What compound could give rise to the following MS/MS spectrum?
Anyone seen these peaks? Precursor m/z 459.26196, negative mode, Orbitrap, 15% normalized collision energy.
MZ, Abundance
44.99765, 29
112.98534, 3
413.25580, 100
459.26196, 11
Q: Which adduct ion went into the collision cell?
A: [M+HCOO]-
Q: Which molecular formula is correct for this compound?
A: C23H34N4O3
Q: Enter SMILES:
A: CC(=O)Nc1ccc(CNC(=O)C2CCC(NC(=O)CC3CCCCC3)CC2)cn1
